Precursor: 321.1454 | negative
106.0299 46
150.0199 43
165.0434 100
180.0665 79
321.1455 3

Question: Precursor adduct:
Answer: [M-H]-
Question: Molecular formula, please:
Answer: C16H22N2O5
Question: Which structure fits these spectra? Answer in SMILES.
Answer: COC(=O)c1ccc(NC(=O)N(C)C2(CO)CCC2)c(OC)c1
Question: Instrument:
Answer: Bruker timsTOF Pro 2
Question: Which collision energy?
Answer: stepped 20/40/60 eV
Question: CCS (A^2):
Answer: 180.6
